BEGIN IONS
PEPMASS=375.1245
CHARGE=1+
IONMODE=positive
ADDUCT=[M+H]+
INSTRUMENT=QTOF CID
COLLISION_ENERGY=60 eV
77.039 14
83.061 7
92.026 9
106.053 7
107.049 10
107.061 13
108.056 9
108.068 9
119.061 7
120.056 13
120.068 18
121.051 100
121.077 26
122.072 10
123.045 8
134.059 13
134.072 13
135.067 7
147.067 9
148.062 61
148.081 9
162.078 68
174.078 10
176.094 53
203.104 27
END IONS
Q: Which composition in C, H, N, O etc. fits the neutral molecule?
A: C16H18N6O3S
Q: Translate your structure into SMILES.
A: COc1ccc(S(=O)(=O)N2CCN(c3ccc4nncn4n3)CC2)cc1
